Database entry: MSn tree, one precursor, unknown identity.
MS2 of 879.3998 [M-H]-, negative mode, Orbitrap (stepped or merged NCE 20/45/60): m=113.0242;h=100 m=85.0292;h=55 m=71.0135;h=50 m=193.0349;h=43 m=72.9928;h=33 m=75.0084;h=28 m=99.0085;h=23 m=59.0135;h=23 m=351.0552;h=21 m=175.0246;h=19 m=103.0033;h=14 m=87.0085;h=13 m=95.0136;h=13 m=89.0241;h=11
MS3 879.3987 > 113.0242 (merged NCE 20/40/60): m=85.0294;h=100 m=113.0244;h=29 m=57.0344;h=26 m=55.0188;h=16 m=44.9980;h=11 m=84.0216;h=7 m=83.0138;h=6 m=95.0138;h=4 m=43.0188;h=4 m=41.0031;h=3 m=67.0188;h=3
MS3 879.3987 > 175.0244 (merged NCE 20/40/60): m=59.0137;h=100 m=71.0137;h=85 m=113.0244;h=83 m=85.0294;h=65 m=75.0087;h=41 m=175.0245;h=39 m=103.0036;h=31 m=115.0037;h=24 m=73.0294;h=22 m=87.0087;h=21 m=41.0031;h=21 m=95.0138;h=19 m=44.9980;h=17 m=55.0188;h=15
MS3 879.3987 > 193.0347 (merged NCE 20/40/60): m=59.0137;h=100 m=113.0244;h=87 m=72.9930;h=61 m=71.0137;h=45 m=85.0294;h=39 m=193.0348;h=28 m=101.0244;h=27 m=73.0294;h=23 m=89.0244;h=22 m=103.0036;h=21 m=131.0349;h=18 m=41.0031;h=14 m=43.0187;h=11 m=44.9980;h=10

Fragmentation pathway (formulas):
C44H63O18- -(C39H58O15)-> C5H5O3-
C44H63O18- -(C38H56O12)-> C6H7O6-
C44H63O18- -(C38H54O11)-> C6H9O7-
Which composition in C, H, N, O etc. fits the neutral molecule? C44H64O18
Ontology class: Prenol lipids / Terpene glycosides
Candidate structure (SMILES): CC(=O)OC1CC(C)(C(=O)O)CC2C3=CC(=O)C4C5(C)CCC(OC6OC(C(=O)O)C(O)C(O)C6OC6OC(C(=O)O)C(O)C(O)C6O)C(C)(C)C5CCC4(C)C3(C)CCC12C
Structure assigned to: 22-Acetoxyglycyrrhizin
